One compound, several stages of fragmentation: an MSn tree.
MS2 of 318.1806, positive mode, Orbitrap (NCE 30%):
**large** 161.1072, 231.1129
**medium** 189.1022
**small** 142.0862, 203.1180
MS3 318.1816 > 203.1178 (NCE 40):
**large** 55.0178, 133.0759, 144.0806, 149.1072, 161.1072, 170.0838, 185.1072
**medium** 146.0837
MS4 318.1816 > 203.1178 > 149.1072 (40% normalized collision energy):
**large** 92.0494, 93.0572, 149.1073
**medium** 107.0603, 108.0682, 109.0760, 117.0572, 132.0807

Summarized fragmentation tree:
C17H24N3O3+ -(C5H9NO2)-> C12H15N2O+ -(C3H2O)-> C9H13N2+
Adduct	[M+H]+
Formula	C17H23N3O3
Smiles	CC1(C)Nc2ccccc2N(CCC(=O)N2CCOCC2)C1=O
